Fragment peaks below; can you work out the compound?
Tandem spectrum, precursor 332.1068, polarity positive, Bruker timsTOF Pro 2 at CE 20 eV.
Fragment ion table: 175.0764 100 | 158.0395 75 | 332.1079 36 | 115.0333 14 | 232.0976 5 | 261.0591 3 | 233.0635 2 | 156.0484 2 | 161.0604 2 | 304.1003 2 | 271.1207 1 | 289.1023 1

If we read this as [M+H]+, the neutral should be 332.1068 - 1.0073 = 331.0995 Da.
Elemental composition C16H17N3O3S (+1.4 ppm, RDBE 10), picked from 66 formulas within 10 ppm.
Subformula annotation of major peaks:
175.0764 C11H11O2+, loss of C5H7N3OS
158.0395 C5H8N3OS+, loss of C11H10O2
115.0333 C4H7N2S+, loss of C12H11NO3
Compound: O=C(NC(C)c1cc2cccc(OC)c2o1)c1snnc1CC; Formula: C16H17N3O3S
Stereochemistry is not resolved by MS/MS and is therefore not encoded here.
